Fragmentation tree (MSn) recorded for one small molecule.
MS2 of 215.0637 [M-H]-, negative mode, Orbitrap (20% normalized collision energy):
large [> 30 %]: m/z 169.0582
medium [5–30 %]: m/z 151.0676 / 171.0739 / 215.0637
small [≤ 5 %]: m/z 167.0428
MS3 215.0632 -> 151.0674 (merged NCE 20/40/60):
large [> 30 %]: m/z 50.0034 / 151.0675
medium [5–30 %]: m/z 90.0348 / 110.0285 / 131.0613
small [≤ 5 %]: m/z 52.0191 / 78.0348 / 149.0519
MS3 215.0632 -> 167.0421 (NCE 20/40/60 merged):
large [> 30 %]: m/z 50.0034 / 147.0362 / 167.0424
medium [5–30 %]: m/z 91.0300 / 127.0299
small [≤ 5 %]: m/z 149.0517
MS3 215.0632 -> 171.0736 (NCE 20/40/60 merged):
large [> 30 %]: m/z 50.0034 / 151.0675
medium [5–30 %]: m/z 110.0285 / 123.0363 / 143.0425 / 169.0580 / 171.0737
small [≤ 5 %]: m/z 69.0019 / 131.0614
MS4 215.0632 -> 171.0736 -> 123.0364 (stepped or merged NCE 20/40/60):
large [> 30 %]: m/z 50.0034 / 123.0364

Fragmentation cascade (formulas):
C9H9F2N2O2- -(CHFO2)-> C8H8FN2-
C9H9F2N2O2- -(CH4O2)-> C8H5F2N2-
C9H9F2N2O2- -(CO2)-> C8H9F2N2- -(C2H5F)-> C6H4FN2-
Elemental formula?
C9H10F2N2O2
Annotated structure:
O=C(O)c1c(C(F)F)nc2n1CCCC2
